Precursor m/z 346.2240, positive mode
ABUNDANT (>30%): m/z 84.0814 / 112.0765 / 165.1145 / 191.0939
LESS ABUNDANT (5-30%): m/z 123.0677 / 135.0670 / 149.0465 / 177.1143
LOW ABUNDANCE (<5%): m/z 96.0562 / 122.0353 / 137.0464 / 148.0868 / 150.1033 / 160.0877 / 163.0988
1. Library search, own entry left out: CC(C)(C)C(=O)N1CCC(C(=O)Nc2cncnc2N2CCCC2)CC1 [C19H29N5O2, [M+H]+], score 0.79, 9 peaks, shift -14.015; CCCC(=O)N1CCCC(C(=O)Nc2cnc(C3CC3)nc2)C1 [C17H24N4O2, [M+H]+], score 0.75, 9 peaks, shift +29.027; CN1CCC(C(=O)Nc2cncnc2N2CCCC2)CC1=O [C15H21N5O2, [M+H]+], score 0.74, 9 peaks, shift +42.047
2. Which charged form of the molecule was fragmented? [M+H]+
3. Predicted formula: C18H27N5O2
4. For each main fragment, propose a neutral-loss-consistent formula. 191.0939 C9H11N4O+; 165.1145 C8H13N4+; 123.0677 C5H7N4+; 112.0765 C6H10NO+; 84.0814 C5H10N+
5. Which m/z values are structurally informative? 84.0814 = tetrahydropyridinium (piperidine type)
6. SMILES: CCCC(=O)N1CCCC(C(=O)Nc2cncnc2N2CCCC2)C1
7. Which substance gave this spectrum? 1-butanoyl-N-[4-(pyrrolidin-1-yl)pyrimidin-5-yl]piperidine-3-carboxamide
8. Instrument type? Bruker timsTOF Pro 2
9. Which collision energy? 60 eV
10. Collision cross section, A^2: 182.6
